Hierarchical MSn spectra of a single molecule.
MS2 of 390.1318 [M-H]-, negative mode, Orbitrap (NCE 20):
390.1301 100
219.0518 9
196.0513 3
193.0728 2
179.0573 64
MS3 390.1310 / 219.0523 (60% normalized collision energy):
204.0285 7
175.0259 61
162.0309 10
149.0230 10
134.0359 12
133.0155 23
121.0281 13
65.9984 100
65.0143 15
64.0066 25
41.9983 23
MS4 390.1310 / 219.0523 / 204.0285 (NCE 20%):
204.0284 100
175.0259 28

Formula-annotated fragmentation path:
C19H16N7O3-, minus C10H9N3 gives C9H7N4O3-, minus CH3 gives C8H4N4O3-
formula	C19H17N7O3
smiles	Cn1c(=O)c2c(ncn2CC(=O)Nc2ccc(-c3ccccc3)nn2)n(C)c1=O
